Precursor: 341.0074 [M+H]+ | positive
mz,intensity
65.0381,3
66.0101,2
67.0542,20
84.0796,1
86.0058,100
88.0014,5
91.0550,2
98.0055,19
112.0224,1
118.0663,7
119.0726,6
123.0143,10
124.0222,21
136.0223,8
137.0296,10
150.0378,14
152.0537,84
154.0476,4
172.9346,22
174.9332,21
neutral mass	339.9993
formula	C12H13BrN4OS
fragments	172.9346 C4H2BrN2O+; 152.0537 C8H10NS+; 124.0222 C6H6NS+; 86.0058 C3H4NS+; 67.0542 C5H7+
groups	amide, pyrazole, thiazole, aryl bromide
name	4-bromo-N-[1-(1,3-thiazol-2-yl)cyclopentyl]-1H-pyrazole-5-carboxamide
smiles	O=C(NC1(c2nccs2)CCCC1)c1[nH]ncc1Br
instrument	Bruker timsTOF Pro 2
collision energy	60 eV
ccs	166.2
